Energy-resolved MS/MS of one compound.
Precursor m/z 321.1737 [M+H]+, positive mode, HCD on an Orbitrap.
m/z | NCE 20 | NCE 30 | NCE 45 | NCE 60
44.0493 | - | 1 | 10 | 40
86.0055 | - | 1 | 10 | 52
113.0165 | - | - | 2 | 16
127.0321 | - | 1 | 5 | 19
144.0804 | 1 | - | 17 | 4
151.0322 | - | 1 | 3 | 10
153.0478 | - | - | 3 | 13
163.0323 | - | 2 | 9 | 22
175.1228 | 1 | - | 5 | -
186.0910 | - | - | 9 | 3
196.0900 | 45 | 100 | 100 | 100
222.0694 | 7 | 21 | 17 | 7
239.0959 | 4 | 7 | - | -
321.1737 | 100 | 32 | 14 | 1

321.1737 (C16H25N4OS+) rules the low-energy spectrum, and 196.0900 (C9H14N3S+) rules the high-energy one.
Assign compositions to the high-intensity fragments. 222.0694 C10H12N3OS+; 196.0900 C9H14N3S+; 163.0323 C8H7N2S+; 153.0478 C7H9N2S+; 151.0322 C7H7N2S+; 127.0321 C5H7N2S+; 113.0165 C4H5N2S+; 86.0055 C3H4NS+. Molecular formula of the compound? C16H24N4OS. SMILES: O=C(NC1CCCCC1)N1CC2CN(c3nccs3)CC2C1. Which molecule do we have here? N-cyclohexyl-5-(1,3-thiazol-2-yl)-octahydropyrrolo[3,4-c]pyrrole-2-carboxamide.
